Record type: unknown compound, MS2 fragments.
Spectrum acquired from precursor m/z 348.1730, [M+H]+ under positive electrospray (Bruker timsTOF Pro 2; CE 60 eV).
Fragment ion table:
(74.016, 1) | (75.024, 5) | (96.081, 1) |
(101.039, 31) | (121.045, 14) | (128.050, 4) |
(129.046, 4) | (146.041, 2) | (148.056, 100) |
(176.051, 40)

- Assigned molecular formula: C18H22FN3O3
- Suggested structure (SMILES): CNC(=O)CC1(O)CCCN(Cc2ccc(-c3ncco3)cc2F)C1
